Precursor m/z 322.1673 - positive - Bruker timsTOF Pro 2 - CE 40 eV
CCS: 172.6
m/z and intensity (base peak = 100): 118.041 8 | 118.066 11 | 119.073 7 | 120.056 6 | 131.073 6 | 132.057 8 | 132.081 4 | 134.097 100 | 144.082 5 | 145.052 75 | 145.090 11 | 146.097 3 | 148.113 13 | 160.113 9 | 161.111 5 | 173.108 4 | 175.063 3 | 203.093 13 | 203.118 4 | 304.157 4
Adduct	[M+H]+
Fragments	203.093 C10H11N4O+, 148.113 C10H14N+, 145.052 C7H5N4+, 134.097 C9H12N+, 118.066 C8H8N+
Formula	C18H19N5O
Smiles	CC1CN(C)c2ccccc2CN1C(=O)c1nccn2ccnc12
